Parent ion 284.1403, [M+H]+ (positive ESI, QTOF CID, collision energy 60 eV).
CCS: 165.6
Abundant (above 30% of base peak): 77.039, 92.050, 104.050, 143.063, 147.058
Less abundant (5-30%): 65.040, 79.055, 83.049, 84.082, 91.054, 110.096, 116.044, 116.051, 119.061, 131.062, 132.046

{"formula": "C16H17N3O2", "groups": "amide, benzene ring", "smiles": "C=CCN(CC=C)C(=O)Cn1ncc(=O)c2ccccc21"}
